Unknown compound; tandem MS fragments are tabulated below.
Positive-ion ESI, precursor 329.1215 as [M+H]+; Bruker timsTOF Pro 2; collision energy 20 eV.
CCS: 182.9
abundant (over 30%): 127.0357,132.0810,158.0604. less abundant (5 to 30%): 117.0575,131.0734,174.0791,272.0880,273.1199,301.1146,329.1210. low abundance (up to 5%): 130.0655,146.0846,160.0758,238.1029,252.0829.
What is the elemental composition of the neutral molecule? C17H14F2N4O
Resolved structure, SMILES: Cc1cccc(-n2cc(C(=O)NCc3cc(F)ccc3F)nn2)c1
